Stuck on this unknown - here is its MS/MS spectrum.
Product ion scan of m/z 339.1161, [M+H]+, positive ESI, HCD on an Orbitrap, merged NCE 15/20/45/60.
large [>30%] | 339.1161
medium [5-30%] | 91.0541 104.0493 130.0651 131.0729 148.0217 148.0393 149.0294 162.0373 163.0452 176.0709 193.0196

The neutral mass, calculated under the [M+H]+ assumption, is 339.1161 - 1.0073 = 338.1088 Da.
Filtering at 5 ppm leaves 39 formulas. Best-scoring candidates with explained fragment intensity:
C19H18N2O2S -0.2 ppm, 100%
C11H14N8O5 +0.3 ppm, 100%
C9H16F2N8O2S +1.0 ppm, 100%
No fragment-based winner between C19H18N2O2S and C11H14N8O5; C19H18N2O2S is assigned (-0.2 ppm, RDBE 12).
Interpreting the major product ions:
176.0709 C10H10NO2+, loss of C9H9NS
162.0373 C9H8NS+, loss of C10H11NO2
148.0393 C8H6NO2+, loss of C11H13NS
131.0729 C9H9N+, loss of C10H10NO2S
130.0651 C9H8N+, loss of C10H11NO2S
104.0493 C7H6N+, loss of C12H13NO2S
91.0541 C7H7+, loss of C12H12N2O2S
Matched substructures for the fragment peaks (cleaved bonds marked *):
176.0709 *N(C)c1ccc(C(=O)OCC)cc1
162.0373 *c1csc(-c2ccccc2)n1
148.0393 *OC(=O)c1ccc(N(*)C)cc1
104.0493 *c1ccc(N(*)C)cc1
On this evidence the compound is Neuropathiazol (C19H18N2O2S), SMILES c1sc(-c2ccccc2)nc1N(C)c1ccc(C(=O)OCC)cc1.
